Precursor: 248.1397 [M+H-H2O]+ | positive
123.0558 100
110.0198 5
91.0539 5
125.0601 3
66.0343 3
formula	C13H19N3O3
precursor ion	C13H18N3O2+
fragments	125.0601 C7H9O2+; 123.0558 C6H7N2O+; 91.0539 C7H7+
rdbe	6
smiles	Cc1cc(C(=O)N2CCCCC2CC(=O)O)nn1C
instrument	Bruker timsTOF Pro 2
collision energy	60 eV
ccs	154.1
